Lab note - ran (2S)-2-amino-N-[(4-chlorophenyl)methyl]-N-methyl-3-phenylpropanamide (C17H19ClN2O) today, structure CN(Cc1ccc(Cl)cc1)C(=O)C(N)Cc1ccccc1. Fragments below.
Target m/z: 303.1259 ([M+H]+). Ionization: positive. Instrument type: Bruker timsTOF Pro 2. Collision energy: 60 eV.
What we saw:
77.0392 20 C6H5+
89.0391 15 C7H5+
91.0547 10 C7H7+
93.0703 7 C7H9+
99.0004 8
103.0548 63 C8H7+
120.0814 48 C8H10N+
125.0157 100 C7H6Cl+
